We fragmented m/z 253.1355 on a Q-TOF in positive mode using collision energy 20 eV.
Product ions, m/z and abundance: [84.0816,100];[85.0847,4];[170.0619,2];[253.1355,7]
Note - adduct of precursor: [M+H]+. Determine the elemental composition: C13H17FN2O2. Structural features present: amide; methoxy; secondary amine; benzene ring; piperidine; aryl fluoride. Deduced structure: COc1cc(F)cc(NC(=O)C2CCCCN2)c1.
